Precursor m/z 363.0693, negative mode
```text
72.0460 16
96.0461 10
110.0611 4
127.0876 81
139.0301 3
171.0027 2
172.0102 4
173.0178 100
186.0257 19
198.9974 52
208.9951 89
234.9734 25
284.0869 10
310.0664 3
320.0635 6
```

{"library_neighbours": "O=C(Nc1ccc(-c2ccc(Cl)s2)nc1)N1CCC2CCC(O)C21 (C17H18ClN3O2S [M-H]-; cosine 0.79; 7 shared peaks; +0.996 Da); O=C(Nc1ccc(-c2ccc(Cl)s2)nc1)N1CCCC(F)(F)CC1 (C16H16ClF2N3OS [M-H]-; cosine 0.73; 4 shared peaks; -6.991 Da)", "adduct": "[M-H]-", "candidate_formulas": "C16H17ClN4O2S (+1.4 ppm), C14H13F5N4S (-4.2 ppm), C12H15F2N4O5P (+4.8 ppm), C12H21N4O3PS2 (-7.4 ppm); 147 CHNOPSFCl formulas within 10 ppm", "formula": "C16H17ClN4O2S", "fragments": "234.9734 C10H4ClN2OS-, 208.9951 C9H6ClN2S-, 198.9974 C10H3N2OS-, 173.0178 C9H5N2S-, 127.0876 C6H11N2O-", "rdbe": "10", "smiles": "CN(C(=O)Nc1ccc(-c2ccc(Cl)s2)nc1)C1CC(C(N)=O)C1", "name": "(1s,3s)-3-({[6-(5-chlorothiophen-2-yl)pyridin-3-yl]carbamoyl}(methyl)amino)cyclobutane-1-carboxamide", "instrument": "Bruker timsTOF Pro 2", "collision_energy": "40 eV", "ccs": "190.7"}
